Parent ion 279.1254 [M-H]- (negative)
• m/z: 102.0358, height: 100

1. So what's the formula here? C16H16N4O
2. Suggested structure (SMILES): N#Cc1ccc(C(=O)NCC2CCn3ccnc3C2)cc1
3. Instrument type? Bruker timsTOF Pro 2
4. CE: 40 eV
5. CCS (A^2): 170.6
